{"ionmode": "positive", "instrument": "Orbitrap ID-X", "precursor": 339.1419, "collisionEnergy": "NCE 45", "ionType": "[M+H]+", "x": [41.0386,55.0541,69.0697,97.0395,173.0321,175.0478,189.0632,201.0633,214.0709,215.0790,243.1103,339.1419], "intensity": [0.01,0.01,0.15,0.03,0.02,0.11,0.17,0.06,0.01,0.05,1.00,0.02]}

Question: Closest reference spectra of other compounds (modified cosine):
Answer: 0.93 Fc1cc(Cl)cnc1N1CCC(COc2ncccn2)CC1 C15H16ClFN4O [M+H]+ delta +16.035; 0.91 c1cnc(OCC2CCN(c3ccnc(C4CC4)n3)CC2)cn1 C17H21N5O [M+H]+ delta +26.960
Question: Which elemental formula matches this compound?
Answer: C16H17F3N4O
Question: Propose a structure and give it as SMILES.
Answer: FC(F)(F)c1cc(N2CCC(COc3cnccn3)CC2)ccn1
Question: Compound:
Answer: 2-({1-[2-(trifluoromethyl)pyridin-4-yl]piperidin-4-yl}methoxy)pyrazine
